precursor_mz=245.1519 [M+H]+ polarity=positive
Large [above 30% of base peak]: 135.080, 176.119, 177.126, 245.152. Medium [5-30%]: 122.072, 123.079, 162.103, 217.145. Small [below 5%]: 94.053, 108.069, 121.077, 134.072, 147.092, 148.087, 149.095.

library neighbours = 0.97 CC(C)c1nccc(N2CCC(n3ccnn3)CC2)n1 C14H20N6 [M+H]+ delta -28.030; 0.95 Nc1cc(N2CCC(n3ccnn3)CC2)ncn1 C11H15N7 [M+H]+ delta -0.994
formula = C12H16N6
rdbe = 8
smiles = Cc1cc(N2CCC(n3ccnn3)CC2)ncn1
instrument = Bruker timsTOF Pro 2
collision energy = 20 eV
ccs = 152.3
